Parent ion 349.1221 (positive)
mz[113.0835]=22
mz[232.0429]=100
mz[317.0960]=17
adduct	[M+H]+
formula	C17H20N2O4S
fragments	317.0960 C16H17N2O3S+; 232.0429 C12H10NO2S+; 113.0835 C6H11NO+
name	2-(1,1-dioxido-2H-naphtho[1,8-cd]isothiazol-2-yl)-N-(3-methoxypropyl)propanamide
smiles	COCCCNC(=O)C(C)N1c2cccc3cccc(c23)S1(=O)=O
instrument	Orbitrap ID-X
collision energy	NCE 30
